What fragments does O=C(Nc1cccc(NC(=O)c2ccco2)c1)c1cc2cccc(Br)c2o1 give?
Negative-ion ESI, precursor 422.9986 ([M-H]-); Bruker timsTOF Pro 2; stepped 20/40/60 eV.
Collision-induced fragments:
(67.020; 3) <C4H3O->,
(78.919; 41) <Br->,
(159.020; 14) <C8H3N2O2->,
(194.944; 25) <C8H4BrO->,
(227.046; 100) <C12H7N2O3->,
(422.999; 51) <C20H12BrN2O4->
